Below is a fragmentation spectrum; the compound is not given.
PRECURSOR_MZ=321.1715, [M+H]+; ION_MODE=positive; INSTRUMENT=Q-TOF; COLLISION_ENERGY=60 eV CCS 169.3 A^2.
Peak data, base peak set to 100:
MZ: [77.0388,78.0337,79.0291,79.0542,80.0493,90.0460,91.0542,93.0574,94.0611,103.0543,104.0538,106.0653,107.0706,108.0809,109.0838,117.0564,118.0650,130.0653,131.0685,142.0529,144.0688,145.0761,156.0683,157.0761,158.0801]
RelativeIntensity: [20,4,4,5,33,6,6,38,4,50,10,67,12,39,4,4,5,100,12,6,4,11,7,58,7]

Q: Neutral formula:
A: C19H20N4O
Q: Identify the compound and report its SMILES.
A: CC(c1cccnc1)N(C)Cc1ccc(Oc2cnccn2)cc1
